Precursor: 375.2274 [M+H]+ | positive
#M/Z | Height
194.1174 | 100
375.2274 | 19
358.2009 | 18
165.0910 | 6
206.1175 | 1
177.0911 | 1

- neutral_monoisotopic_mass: 374.2206
- Possible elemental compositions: C16H31ClN6O2 (+1.1 ppm), C21H30N2O4 (-1.2 ppm), C13H32ClFN6O3 (-1.9 ppm), C14H30N8O2S (-3.0 ppm), C21H33ClF2O (+3.5 ppm); 22 CHNOPSFCl formulas within 5 ppm
- Formula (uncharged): C21H30N2O4
- Output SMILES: COc1cc(CCN)c(Cc2cc(OC)c(OC)cc2CCN)cc1OC
- Instrument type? Orbitrap ID-X
- Energy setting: 20% (normalized)
